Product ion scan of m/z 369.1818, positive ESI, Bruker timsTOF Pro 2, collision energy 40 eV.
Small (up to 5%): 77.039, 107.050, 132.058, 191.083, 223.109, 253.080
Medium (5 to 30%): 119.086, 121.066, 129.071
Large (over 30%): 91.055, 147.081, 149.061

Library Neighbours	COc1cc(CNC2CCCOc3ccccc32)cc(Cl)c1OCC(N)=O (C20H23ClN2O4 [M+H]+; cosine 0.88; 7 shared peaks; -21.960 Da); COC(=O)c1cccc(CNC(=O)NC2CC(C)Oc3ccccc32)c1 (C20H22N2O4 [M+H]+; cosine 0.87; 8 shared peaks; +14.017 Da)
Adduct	[M+H]+
Formula	C21H24N2O4
Fragments	149.061 C9H9O2+, 147.081 C10H11O+, 91.055 C7H7+
Diagnostic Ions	91.055 = benzyl/tropylium
Smiles	COC(=O)c1ccc(CN(C)C(=O)NC2CC(C)Oc3ccccc32)cc1
